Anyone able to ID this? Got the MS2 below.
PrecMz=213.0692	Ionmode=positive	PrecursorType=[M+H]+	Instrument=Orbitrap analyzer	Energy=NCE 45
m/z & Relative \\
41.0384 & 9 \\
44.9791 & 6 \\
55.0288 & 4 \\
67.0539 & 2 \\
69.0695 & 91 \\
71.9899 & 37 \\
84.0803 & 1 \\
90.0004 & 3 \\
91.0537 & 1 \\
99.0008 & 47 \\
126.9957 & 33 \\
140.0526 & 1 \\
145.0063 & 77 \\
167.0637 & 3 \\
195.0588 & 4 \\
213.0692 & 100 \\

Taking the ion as [M+H]+, the neutral mass is 213.0692 - 1.0073 = 212.0619 Da.
We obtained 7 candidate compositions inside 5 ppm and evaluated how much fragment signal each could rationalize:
C9H12N2O2S -0.1 ppm, 100%
C8H14ClFO3 +1.8 ppm, 83%
C9H9F5 -2.4 ppm, 56%
C7H14FO4P +2.6 ppm, 83%
Evidence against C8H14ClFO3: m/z 84.0803 is matched only by C5H10N+ from C9H12N2O2S.
Chosen: C9H12N2O2S. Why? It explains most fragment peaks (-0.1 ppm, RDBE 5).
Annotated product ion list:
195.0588 C9H11N2OS+, loss of water (H2O)
167.0637 C8H11N2S+, loss of formic acid (or H2O + CO) (CH2O2)
145.0063 C4H5N2O2S+, loss of C5H8
126.9957 C4H3N2OS+, loss of C5H10O
99.0008 C3H3N2S+, loss of C6H10O2
69.0695 C5H9+, loss of C4H4N2O2S
41.0384 C3H5+, loss of C6H8N2O2S
Cleaved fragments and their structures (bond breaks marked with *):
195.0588 *C(=O)c1csc(NC2CCCC2)n1
167.0637 *c1csc(NC2CCCC2)n1
145.0063 *Nc1nc(C(=O)O)cs1
126.9957 *Nc1nc(C(*)=O)cs1
Our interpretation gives 2-(cyclopentylamino)-1,3-thiazole-4-carboxylic acid (C9H12N2O2S): O=C(O)c1csc(NC2CCCC2)n1
Isomeric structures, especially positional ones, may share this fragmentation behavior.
